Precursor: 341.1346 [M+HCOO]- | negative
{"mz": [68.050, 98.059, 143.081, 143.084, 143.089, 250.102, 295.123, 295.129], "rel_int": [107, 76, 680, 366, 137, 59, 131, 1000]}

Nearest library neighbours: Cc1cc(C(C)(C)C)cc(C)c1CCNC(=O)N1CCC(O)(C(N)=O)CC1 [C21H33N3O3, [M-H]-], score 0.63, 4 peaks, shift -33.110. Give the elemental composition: C12H19F3N2O3. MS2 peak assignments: 295.129 C12H18F3N2O3-; 143.084 C6H11N2O2-; 98.059 C5H8NO-; 68.050 C4H6N-. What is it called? 3-hydroxy-1-(4,4,4-trifluoro-3,3-dimethylbutanoyl)piperidine-3-carboxamide. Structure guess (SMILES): CC(C)(CC(=O)N1CCCC(O)(C(N)=O)C1)C(F)(F)F. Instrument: Bruker timsTOF Pro 2. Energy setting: stepped 20/40/60 eV. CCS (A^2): 171.1.
